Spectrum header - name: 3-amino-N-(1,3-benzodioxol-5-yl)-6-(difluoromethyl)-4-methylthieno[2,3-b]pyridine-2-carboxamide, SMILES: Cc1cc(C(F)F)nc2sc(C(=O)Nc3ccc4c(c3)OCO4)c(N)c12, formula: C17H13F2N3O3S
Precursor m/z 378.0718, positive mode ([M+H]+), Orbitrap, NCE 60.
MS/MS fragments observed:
large: 193.023 213.029 221.018 241.024. medium: 169.057 173.017 186.019 219.022.
